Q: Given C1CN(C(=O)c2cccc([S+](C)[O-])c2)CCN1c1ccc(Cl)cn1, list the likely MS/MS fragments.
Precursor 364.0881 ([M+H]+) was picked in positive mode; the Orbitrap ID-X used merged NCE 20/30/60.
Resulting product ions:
{364.088, 295} <C17H19ClN3O2S+>;{349.065, 114} <C16H16ClN3O2S+>;{195.035, 54}
{167.016, 732} <C8H7O2S+>;{151.993, 999};{151.021, 47} <C8H7OS+>
{142.008, 114};{104.026, 63}
